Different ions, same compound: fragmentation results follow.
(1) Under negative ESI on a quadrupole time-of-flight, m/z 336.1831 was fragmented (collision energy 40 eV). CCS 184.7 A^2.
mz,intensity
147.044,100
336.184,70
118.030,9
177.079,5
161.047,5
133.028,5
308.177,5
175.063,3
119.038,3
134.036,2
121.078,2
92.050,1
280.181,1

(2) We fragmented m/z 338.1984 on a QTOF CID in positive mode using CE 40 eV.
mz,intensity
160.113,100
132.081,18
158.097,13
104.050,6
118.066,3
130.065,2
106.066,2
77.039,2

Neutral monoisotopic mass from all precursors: 337.1904 from 336.1831 as [M-H]-, 337.1911 from 338.1984 as [M+H]+.
Identify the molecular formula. C19H23N5O. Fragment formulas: from the [M+H]+ precursor, 160.113 C11H14N+, 158.097 C11H12N+, 132.081 C9H10N+, 104.050 C7H6N+. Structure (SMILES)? CN(Cc1cc(=O)n2nccc2[nH]1)C1CCCN(c2ccccc2)C1.
